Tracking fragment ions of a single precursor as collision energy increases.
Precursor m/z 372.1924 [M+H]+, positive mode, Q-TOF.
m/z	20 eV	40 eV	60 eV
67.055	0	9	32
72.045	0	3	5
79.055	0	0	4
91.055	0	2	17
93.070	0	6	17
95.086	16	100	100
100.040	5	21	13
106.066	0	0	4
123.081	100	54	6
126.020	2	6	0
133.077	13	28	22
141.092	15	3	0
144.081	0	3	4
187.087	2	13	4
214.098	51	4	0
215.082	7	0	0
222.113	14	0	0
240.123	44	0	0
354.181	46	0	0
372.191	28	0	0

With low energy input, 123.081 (C8H11O+) is the prominent product ion; with high energy input, 95.086 (C7H11+) is.
1. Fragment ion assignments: 354.181 C20H24N3O3+; 214.098 C12H12N3O+; 187.087 C11H11N2O+; 141.092 C8H13O2+; 133.077 C8H9N2+; 123.081 C8H11O+; 100.040 C4H6NO2+; 95.086 C7H11+
2. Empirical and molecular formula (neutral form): C20H25N3O4
3. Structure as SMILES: Cc1ccc(-c2noc(CCC(=O)NC3CCCCCC3C(=O)O)n2)cc1
